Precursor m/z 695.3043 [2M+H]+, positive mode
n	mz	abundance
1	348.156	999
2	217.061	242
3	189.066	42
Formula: C17H21N3O5. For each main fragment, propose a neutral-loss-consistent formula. 348.156 C17H22N3O5+; 217.061 C11H9N2O3+; 189.066 C10H9N2O2+. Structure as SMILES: OCC1CN(C(=O)c2ccc3c(=O)n(CC)c(=O)[nH]c3c2)CC(C)O1. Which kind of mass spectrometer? Bruker timsTOF Pro 2. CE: stepped 20/40/60 eV. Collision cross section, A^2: 263.4.
